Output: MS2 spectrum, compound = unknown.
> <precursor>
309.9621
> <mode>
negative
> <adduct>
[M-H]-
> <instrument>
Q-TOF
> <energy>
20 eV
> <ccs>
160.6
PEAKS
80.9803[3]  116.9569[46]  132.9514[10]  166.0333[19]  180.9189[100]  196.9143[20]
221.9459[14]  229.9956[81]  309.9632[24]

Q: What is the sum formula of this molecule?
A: C9H10ClNO5S2
Q: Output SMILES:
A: O=C(O)C1COCCN1S(=O)(=O)c1ccc(Cl)s1
